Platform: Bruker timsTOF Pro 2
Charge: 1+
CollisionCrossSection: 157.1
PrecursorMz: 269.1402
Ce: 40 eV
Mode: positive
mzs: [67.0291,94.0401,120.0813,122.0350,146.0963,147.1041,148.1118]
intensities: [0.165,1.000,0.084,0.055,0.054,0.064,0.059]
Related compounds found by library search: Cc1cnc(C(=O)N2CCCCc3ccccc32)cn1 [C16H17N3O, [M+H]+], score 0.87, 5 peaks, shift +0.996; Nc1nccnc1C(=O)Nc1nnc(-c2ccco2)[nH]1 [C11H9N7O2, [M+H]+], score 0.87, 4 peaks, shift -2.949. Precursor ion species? [M+H]+. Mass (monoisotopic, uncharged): 268.1324. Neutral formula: C15H16N4O. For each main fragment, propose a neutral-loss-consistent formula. 148.1118 C10H14N+, 147.1041 C10H13N+, 146.0963 C10H12N+, 122.0350 C5H4N3O+, 120.0813 C8H10N+, 94.0401 C4H4N3+. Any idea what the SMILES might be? Cc1ccc2c(c1)N(C(=O)c1nccnc1N)CCC2.
